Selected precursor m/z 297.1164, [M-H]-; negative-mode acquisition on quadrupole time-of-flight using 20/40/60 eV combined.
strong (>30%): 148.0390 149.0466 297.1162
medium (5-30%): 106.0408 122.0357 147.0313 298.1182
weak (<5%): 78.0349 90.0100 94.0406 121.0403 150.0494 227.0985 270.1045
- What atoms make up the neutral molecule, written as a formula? C16H15FN4O
- Detected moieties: aniline nitrogen; benzene ring; pyrimidine; aryl fluoride
- Known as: N-(6-fluoro-1,2,3,4-tetrahydronaphthalen-1-yl)-3-methyl-[1,2]oxazolo[5,4-d]pyrimidin-4-amine
- Molecular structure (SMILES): c1cc2c(cc1F)CCCC2Nc1ncnc2onc(C)c12
